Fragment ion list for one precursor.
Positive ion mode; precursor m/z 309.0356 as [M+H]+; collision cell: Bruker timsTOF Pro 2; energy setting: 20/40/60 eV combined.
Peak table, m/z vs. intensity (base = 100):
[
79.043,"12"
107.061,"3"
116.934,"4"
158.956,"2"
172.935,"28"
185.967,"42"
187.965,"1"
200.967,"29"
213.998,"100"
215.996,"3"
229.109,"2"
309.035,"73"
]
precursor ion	C12H14BrN4O+
fragments	213.998 C7H9BrN3+, 200.967 C6H6BrN2O+, 185.967 C5H5BrN3+
formula	C12H13BrN4O
rdbe	8
smiles	CCn1cc(Br)c(C(=O)N(C)c2cccnc2)n1
name	4-bromo-1-ethyl-N-methyl-N-(pyridin-3-yl)-1H-pyrazole-3-carboxamide
